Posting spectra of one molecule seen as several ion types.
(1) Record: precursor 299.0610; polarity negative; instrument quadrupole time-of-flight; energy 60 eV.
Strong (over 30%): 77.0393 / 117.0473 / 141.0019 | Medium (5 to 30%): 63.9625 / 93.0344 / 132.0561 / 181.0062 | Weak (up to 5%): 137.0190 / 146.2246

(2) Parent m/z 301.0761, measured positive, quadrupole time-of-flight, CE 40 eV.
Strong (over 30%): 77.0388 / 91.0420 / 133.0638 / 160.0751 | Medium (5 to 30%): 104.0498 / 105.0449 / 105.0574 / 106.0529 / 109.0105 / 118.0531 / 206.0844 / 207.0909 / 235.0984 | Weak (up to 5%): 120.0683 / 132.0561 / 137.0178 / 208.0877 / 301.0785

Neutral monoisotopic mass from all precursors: 300.0683 from 299.0610 as [M-H]-; 300.0688 from 301.0761 as [M+H]+.
Question: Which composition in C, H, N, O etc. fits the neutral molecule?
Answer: C14H12N4O2S
Question: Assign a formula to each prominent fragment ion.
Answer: from the [M-H]- precursor, 141.0019 C6H5O2S-, 77.0393 C6H5-, 63.9625 O2S-
Question: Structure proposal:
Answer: O=S(=O)(Nc1ncn(-c2ccccc2)n1)c1ccccc1
